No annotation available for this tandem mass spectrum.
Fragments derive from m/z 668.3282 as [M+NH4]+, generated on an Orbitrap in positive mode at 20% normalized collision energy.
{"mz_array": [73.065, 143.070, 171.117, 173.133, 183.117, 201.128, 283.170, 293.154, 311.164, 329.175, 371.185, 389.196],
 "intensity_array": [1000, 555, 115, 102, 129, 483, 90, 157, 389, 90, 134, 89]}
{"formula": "C33H46O13", "smiles": "CCC(C)(OC(C)=O)C(=O)OC1C(OC(C)=O)CC2C(C)(C3CC4C=COC4O3)C(C)CC(OC(C)=O)C2(COC(C)=O)C12CO2", "name": "Clerodendrin b acetate", "reported_from": "Volkameria inermis"}
